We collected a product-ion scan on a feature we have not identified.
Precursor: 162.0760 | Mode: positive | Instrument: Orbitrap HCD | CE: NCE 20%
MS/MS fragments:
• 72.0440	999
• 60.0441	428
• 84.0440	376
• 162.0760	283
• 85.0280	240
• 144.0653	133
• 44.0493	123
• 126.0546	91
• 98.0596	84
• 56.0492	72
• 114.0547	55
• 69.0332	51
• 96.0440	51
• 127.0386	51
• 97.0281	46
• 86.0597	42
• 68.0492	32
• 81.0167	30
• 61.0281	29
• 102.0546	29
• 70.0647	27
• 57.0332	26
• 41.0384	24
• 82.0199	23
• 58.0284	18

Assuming [M+H-H2O]+, subtracting the adduct gives 162.0760 + 17.0033 = 179.0793 Da for the neutral.
C6H13NO5 (-0.5 ppm, RDBE 1) is the single formula within the 5 ppm limit.
Main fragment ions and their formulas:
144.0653 C6H10NO3+, loss of water (H2O)
126.0546 C6H8NO2+, loss of two waters (H4O2)
85.0280 C4H5O2+, loss of C2H7NO2
84.0440 C4H6NO+, loss of C2H6O3
72.0440 C3H6NO+, loss of C3H6O3
60.0441 C2H6NO+, loss of C4H6O3
44.0493 C2H6N+, loss of C4H6O4
Candidate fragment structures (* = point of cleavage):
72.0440 *C(N)C(*)C=O
Class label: Organic oxygen compounds / Organooxygen compounds
Pretty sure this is Kanosamine, C6H13NO5, SMILES NC(C(O)C=O)C(O)C(O)CO.
